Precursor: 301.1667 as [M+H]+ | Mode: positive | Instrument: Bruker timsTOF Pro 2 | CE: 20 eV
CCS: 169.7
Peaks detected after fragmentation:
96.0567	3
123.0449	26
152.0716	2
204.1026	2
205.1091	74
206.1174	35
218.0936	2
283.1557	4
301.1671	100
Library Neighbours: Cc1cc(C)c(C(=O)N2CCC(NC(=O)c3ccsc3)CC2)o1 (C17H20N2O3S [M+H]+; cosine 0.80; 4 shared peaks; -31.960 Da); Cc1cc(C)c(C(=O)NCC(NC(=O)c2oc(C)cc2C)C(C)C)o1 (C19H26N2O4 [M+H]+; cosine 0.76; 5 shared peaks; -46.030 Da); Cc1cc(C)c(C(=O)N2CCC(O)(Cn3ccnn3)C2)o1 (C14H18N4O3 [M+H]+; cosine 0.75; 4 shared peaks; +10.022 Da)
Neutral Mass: 300.1586
Candidate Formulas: C10H26Cl2N6 (-0.6 ppm), C16H20N4O2 (+2.7 ppm), C11H26FN2O4P (-6.7 ppm), C10H25ClN4O4 (+10.0 ppm); 25 CHNOPSFCl formulas within 10 ppm
Formula: C16H20N4O2
Fragments: 206.1174 C12H16NO2+, 205.1091 C10H13N4O+, 123.0449 C7H7O2+
Smiles: CCc1ccc(C(=O)N2CCC(Nc3cccnn3)CC2)o1
